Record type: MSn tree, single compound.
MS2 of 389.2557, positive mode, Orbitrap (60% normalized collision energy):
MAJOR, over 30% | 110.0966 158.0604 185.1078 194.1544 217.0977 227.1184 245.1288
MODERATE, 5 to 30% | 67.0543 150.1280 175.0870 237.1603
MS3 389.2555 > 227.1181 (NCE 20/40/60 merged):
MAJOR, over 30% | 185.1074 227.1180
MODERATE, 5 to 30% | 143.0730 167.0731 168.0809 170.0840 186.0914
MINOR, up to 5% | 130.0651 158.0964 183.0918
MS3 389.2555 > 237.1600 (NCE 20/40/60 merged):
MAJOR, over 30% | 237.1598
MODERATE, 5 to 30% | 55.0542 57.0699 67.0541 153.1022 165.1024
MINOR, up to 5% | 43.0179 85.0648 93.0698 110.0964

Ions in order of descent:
C21H33N4O3+ -(C7H18N2O2)-> C14H15N2O+
Adduct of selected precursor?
[M+H]+
Based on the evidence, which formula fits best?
C21H32N4O3
Deduced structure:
CC(=O)Nc1ccc(C(=O)NCCCN2CCOCC2)c(N2CCCCC2)c1
What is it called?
4-ACETAMIDO-N-[3-(MORPHOLIN-4-YL)PROPYL]-2-(PIPERIDIN-1-YL)BENZAMIDE
